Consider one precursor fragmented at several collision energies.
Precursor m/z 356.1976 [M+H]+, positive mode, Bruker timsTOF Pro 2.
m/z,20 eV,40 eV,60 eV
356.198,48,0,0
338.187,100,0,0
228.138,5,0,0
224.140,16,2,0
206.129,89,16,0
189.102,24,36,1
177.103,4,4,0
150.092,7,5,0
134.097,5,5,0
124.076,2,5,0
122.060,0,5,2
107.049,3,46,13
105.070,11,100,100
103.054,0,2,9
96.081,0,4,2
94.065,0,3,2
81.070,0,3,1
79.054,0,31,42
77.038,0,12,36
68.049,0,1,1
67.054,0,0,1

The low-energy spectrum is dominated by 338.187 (C20H24N3O2+), the high-energy spectrum by 105.070 (C8H9+).
Formula	C20H25N3O3
Name	N-{[(1R,2R,4S)-4-(3-cyclopropyl-1,2,4-oxadiazol-5-yl)-2-hydroxycyclopentyl]methyl}-2-(2-methylphenyl)acetamide
Smiles	Cc1ccccc1CC(=O)NCC1CC(c2nc(C3CC3)no2)CC1O
